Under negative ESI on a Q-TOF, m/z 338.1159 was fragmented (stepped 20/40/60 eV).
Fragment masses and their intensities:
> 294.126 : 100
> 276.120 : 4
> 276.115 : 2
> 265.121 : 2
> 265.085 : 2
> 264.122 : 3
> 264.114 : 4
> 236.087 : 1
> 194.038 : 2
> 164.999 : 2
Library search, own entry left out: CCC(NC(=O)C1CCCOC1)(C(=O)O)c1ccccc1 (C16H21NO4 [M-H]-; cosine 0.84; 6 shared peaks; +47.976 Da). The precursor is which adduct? [M-H]-. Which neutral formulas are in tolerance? C11H14F5N7 (+0.3 ppm), C17H22ClNO4 (-1.6 ppm), C16H19F2N3OS (+4.4 ppm); 60 CHNOPSFCl formulas within 10 ppm. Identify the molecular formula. C17H22ClNO4. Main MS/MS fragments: 294.126 C16H21ClNO2-, 276.120 C15H18NO4-, 264.114 C15H19ClNO-. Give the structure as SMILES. CCC1OCCC1C(=O)NC(CC)(C(=O)O)c1ccc(Cl)cc1.
